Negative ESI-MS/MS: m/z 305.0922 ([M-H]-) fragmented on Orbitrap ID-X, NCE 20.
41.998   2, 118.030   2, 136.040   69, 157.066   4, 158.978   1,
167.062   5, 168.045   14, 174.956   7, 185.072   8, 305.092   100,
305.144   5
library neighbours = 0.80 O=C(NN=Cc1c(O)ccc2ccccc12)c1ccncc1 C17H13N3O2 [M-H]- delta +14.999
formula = C18H14N2O3
fragments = 185.072 C11H9N2O-, 168.045 C11H6NO-, 167.062 C11H7N2-, 136.040 C7H6NO2-
class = Naphthalenes / Naphthols and derivatives
name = HNASH
smiles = O=C(NN=Cc1c(O)ccc2ccccc12)c1ccccc1O
